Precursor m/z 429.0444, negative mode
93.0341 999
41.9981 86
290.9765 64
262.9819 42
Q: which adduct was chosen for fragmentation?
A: [M-H]-
Q: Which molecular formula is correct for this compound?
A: C20H19BrN2O4
Q: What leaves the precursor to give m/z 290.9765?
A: C8H10O2
Q: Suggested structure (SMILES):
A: CC1=C(C(=O)OCCOc2ccccc2)C(c2ccc(Br)cc2)NC(=O)N1
Q: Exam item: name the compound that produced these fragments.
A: 2-phenoxyethyl 4-(4-bromophenyl)-6-methyl-2-oxo-1,2,3,4-tetrahydropyrimidine-5-carboxylate
Q: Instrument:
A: Orbitrap ID-X
Q: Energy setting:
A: NCE 30
